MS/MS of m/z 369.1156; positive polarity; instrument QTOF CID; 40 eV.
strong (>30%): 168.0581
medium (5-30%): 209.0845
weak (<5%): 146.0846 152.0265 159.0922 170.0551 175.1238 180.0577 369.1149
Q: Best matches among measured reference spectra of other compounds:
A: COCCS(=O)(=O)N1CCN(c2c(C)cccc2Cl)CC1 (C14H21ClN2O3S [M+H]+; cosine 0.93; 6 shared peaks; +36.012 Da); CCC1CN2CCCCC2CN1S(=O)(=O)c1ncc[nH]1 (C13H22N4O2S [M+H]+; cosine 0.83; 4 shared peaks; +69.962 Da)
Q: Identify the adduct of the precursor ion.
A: [M+H]+
Q: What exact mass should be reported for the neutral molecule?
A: 368.1074
Q: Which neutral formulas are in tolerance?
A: C9H20F4N6OS2 (+1.9 ppm), C16H21ClN4O2S (+2.6 ppm), C18H21FO5S (-2.9 ppm), C12H11F3N10O (+3.8 ppm), C18H19ClF2N2O2 (-5.4 ppm); 130 CHNOPSFCl formulas within 10 ppm
Q: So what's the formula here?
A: C16H21ClN4O2S
Q: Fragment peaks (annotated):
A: 209.0845 C11H14ClN2+, 175.1238 C11H15N2+, 168.0581 C9H11ClN+
Q: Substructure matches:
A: aniline nitrogen, sulfonamide, benzene ring, piperazine, pyrazole, aryl chloride
Q: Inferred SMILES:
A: CCn1nccc1S(=O)(=O)N1CCN(c2c(C)cccc2Cl)CC1
